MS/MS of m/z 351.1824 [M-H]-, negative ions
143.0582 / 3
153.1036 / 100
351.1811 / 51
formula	C20H24N4O2
precursor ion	C20H23N4O2-
fragments	153.1036 C8H13N2O-
smiles	O=C(NC1CC1)C1CCCN1C(=O)CCc1cnn(-c2ccccc2)c1
instrument	Bruker timsTOF Pro 2
collision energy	20 eV
ccs	186.0
